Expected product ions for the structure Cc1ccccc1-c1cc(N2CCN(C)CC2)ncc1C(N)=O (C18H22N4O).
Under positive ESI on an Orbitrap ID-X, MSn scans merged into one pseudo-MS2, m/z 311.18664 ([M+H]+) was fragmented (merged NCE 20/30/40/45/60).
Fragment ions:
58.06508(0.041) [C3H8N+] 84.08066(0.033) [C5H10N+] 166.06514(0.082) [C12H8N+] 167.07302(0.021) [C12H9N+] 168.08091(0.028) [C12H10N+] 184.07581(0.107) 208.09969(0.043) [C14H12N2+] 209.10745(0.347) [C14H13N2+] 211.12321(0.028) [C14H15N2+] 237.10232(0.043) [C15H13N2O+] 254.12880(1.000) [C15H16N3O+] 280.14461(0.056) [C17H18N3O+] 311.18681(0.746) [C18H23N4O+]
